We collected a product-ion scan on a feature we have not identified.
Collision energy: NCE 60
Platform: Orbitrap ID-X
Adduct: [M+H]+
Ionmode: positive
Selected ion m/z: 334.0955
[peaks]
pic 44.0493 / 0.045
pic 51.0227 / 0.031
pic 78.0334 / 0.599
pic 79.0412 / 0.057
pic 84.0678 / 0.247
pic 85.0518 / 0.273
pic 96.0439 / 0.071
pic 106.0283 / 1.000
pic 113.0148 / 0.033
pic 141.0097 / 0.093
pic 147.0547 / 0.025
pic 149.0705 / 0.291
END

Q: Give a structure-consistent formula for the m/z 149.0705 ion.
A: C8H9N2O+
Q: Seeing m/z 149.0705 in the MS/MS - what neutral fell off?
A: C8H8ClNO2
Q: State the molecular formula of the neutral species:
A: C16H16ClN3O3
Q: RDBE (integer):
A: 10
Q: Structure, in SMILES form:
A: O=C(COc1ccccc1Cl)NCCNC(=O)c1cccnc1
Q: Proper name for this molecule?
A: N-{2-[2-(2-Chloro-phenoxy)-acetylamino]-ethyl}-nicotinamide
